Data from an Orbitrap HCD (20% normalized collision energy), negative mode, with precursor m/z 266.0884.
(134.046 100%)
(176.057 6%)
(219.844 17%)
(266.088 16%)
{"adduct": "[M-H]-", "candidate_formulas": "C9H16F2N3O2P (+3.2 ppm), C8H15F2N5OS (-3.2 ppm), C10H13N5O4 (-4.0 ppm); 9 CHNOPSFCl formulas within 5 ppm", "formula": "C10H13N5O4", "np_class": "Carbohydrates > Nucleosides", "smiles": "Nc1ncnc2c1ncn2C1OC(CO)C(O)C1O", "reported_from": "Crocus sativus, Ophiocordyceps sinensis, Panax ginseng and others"}
